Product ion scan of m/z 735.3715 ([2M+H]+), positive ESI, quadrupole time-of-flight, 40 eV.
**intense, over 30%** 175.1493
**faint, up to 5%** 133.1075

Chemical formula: C19H29NO4S
Deduce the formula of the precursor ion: C38H59N2O8S2+
Functional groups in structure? ester; sulfone; tertiary amine; benzene ring
In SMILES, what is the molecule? Cc1cc(C(C)(C)C)cc(C)c1COC(=O)CN1CCS(=O)(=O)CC1
